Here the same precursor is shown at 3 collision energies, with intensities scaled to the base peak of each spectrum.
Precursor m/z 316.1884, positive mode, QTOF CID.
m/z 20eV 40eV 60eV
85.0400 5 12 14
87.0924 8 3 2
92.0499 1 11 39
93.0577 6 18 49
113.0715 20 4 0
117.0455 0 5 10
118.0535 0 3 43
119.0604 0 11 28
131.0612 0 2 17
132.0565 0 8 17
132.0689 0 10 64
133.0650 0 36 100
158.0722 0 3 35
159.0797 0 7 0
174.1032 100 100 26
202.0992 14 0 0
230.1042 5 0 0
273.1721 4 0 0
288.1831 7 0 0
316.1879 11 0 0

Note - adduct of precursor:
[M+H]+
Which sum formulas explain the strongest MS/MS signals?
119.0604 C7H7N2+, 113.0715 C5H9N2O+, 93.0577 C6H7N+, 92.0499 C6H6N+, 85.0400 C3H5N2O+
What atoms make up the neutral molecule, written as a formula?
C15H21N7O
Name:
1-[(3S)-3-aminopyrrolidin-1-yl]-2-[(1-phenyl-1H-1,2,3,4-tetrazol-5-yl)amino]butan-1-one
Please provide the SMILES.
CCC(Nc1nnnn1-c1ccccc1)C(=O)N1CCC(N)C1
